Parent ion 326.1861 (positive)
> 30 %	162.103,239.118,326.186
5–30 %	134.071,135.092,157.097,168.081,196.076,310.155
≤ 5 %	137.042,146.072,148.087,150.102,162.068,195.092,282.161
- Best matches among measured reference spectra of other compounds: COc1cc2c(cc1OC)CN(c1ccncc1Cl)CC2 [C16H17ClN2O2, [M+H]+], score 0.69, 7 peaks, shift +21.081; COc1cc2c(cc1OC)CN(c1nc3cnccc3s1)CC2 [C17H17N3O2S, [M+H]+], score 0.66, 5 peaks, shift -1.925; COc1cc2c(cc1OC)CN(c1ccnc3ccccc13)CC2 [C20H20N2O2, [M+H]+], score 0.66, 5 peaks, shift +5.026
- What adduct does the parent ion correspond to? [M+H]+
- Monoisotopic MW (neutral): 325.1790
- Formula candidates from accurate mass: C19H23N3O2 (-0.6 ppm), C16H27ClF3N (+1.3 ppm), C14H24ClN7 (+2.0 ppm), C14H26F3N3S (-3.5 ppm), C12H20FN9O (+4.1 ppm); 13 CHNOPSFCl formulas within 5 ppm
- Anyone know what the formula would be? C19H23N3O2
- Structure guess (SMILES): COc1cc2c(cc1OC)CN(c1ncnc3c1CCCC3)CC2
- Which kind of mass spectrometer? Orbitrap ID-X
- CE: stepped or merged NCE 15/20/30/45/60
